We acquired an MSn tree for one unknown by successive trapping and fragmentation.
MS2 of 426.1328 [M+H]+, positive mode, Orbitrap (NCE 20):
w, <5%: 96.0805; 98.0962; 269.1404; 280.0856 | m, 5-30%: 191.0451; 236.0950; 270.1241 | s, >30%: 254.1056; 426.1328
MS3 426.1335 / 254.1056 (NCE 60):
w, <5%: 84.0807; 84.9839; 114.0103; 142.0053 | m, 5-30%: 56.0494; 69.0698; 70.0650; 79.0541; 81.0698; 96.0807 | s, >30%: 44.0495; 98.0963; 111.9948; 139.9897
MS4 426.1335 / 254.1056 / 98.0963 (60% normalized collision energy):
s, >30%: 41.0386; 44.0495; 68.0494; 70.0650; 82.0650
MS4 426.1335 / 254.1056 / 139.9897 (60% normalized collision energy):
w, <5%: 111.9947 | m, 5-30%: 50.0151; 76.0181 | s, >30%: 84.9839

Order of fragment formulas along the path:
C21H21ClN5O3+, minus C9H4N2O2 gives C12H17ClN3O+, minus C6H5ClN2O gives C6H12N+
C21H21ClN5O3+, minus C9H4N2O2 gives C12H17ClN3O+, minus C6H14N2 gives C6H3ClNO+
Q: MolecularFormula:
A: C21H20ClN5O3
Q: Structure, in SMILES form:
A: O=C(NCC1CCCN(C(=O)c2n[nH]c3ccccc3c2=O)C1)c1ccncc1Cl
